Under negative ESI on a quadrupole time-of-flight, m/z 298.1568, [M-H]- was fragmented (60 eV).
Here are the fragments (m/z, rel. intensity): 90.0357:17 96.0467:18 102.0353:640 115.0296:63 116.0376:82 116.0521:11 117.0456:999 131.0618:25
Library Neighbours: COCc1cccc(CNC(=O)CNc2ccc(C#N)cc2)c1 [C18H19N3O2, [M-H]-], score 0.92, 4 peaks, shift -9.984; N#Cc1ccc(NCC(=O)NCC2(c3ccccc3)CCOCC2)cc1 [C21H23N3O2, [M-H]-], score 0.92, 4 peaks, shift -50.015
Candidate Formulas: C17H21N3O2 (+2.3 ppm), C12H21F4N3O (+6.7 ppm), C12H27FNO4P (-7.0 ppm), C10H18FN9O (+7.5 ppm); 22 CHNOPSFCl formulas within 10 ppm
Formula: C17H21N3O2
Precursor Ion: C17H20N3O2-
Rdbe: 9
Smiles: C=CCC1(NC(=O)CNc2ccc(C#N)cc2)CCOCC1
Name: 2-[(4-cyanophenyl)amino]-N-[4-(prop-2-en-1-yl)oxan-4-yl]acetamide
